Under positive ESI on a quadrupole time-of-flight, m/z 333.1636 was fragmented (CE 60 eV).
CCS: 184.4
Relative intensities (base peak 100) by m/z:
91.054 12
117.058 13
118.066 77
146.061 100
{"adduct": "[M+H]+", "formula": "C18H24N2O2S", "name": "1-acetyl-N-[2-(ethylsulfanyl)cyclopentyl]-2,3-dihydro-1H-indole-5-carboxamide", "smiles": "CCSC1CCCC1NC(=O)c1ccc2c(c1)CCN2C(C)=O"}
